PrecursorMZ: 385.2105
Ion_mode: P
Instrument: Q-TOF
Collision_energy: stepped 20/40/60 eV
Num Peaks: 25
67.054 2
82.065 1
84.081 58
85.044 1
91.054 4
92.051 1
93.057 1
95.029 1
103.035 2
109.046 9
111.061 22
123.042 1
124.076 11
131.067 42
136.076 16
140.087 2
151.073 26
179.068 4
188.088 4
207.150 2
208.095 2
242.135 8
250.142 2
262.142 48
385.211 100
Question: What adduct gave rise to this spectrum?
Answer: [M+H]+
Question: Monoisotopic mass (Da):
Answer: 384.2025
Question: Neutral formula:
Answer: C20H27F3N2O2
Question: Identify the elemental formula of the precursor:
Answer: C20H28F3N2O2+
Question: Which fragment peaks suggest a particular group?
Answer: 84.081 = tetrahydropyridinium (piperidine type)
Question: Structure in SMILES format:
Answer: COc1cccc(NC2CCN(C(=O)C3CCCCC3C(F)(F)F)CC2)c1
